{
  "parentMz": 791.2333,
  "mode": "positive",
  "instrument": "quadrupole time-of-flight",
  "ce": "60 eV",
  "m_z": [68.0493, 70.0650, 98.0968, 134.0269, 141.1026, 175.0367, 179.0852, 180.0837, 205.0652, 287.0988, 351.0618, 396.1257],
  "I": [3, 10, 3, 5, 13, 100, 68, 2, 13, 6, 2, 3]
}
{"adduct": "[2M+H]+", "formula": "C15H20F3N3O4S", "precursor_ion": "C30H41F6N6O8S2+", "smiles": "CCNS(=O)(=O)C1CCN(C(=O)NCc2ccc(OC(F)(F)F)cc2)C1"}
